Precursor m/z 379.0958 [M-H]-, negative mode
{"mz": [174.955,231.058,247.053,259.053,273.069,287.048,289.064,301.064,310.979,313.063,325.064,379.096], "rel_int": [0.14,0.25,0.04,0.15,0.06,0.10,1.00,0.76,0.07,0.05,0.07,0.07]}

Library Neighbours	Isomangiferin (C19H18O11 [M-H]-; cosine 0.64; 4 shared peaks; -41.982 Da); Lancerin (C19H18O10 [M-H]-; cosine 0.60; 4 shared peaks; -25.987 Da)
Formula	C19H21ClO6
Precursor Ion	C19H20ClO6-
Rdbe	9
Smiles	OCC1OC(c2ccc(Cl)c(Cc3ccc(O)cc3)c2)C(O)C(O)C1O
Instrument	Orbitrap ID-X
Collision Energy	NCE 30
